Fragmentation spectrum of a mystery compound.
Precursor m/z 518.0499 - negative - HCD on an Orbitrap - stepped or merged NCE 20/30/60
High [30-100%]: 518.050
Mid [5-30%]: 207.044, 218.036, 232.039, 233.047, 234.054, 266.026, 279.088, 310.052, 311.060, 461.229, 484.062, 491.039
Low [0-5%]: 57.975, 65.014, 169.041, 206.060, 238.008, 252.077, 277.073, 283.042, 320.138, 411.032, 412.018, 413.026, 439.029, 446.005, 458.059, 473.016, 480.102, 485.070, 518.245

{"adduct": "[M-H]-", "neutral_mass": "519.0590", "neutral_losses": "CHN (hydrogen cyanide) to 491.039", "formula": "C25H18ClN5O2S2", "smiles": "N#Cc1c(N)nc(SCc2csc(-c3ccc(Cl)cc3)n2)c(C#N)c1-c1ccc(OCCO)cc1", "name": "Capadenoson"}
